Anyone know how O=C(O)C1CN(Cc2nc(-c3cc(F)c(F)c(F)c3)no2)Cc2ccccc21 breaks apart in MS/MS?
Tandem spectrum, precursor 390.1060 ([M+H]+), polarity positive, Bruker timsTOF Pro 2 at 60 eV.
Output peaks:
strong [>30%] at m/z 132.081, 130.066, 103.055, 117.068, 190.087.
medium [5-30%] at m/z 115.055, 162.092, 144.081, 105.070, 116.062, 133.077, 91.055, 131.050, 119.049.
weak [<5%] at m/z 77.039, 147.044.
Ion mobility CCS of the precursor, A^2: 190.7
